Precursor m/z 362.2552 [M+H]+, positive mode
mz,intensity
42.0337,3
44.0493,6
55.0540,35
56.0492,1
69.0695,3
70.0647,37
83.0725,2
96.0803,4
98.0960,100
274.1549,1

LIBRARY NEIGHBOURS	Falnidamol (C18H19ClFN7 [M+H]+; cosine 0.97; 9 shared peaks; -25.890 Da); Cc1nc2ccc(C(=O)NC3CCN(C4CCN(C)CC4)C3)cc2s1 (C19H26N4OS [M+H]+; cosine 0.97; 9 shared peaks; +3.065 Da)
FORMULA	C19H31N5O2
FRAGMENTS	98.0960 C6H12N+; 96.0803 C6H10N+; 70.0647 C4H8N+; 55.0540 C4H7+; 44.0493 C2H6N+
SMILES	CN1CCC(N2CCC(CCNC(=O)c3ccc(C(N)=O)[nH]3)CC2)CC1
INSTRUMENT	Orbitrap ID-X
COLLISION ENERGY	NCE 60%
